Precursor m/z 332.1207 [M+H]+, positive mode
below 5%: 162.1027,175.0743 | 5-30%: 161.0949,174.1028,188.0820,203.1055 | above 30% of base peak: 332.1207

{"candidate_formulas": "C17H15F2N3O2 (+0.6 ppm), C10H15F2N9S (-1.5 ppm), C14H19ClF5N (+2.4 ppm), C9H22FN5O3S2 (-4.2 ppm); 31 CHNOPSFCl formulas within 5 ppm", "formula": "C17H15F2N3O2", "fragments": "188.0820 C10H10N3O+; 174.1028 C10H12N3+; 161.0949 C9H11N3+", "groups": "amide, benzene ring, imidazole, aryl fluoride", "smiles": "c1ccc2nc(NC(=O)COc3ccc(F)cc3F)n(CC)c2c1", "name": "2-(2,4-difluorophenoxy)-N-(1-ethyl-1H-benzimidazol-2-yl)acetamide", "instrument": "Orbitrap ID-X", "collision_energy": "NCE 20%"}
